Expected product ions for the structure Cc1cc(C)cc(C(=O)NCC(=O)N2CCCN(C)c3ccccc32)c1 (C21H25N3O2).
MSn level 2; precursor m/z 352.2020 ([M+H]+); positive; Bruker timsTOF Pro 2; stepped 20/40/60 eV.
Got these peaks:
ions <- data.frame(m_z = c(77.040, 79.055, 103.055, 105.070, 119.061, 120.068, 133.066, 135.092, 148.100, 163.124, 190.087, 352.203),
  i = c(5, 5, 5, 30, 7, 4, 64, 12, 18, 100, 9, 12),
  assignment = c("C6H5+", "C6H7+", "C8H7+", "C8H9+", "C7H7N2+", "C7H8N2+", "C9H9O+", "C8H11N2+", "C9H12N2+", "C10H15N2+", "C11H12NO2+", "C21H26N3O2+"))
Ion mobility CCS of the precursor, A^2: 188.8
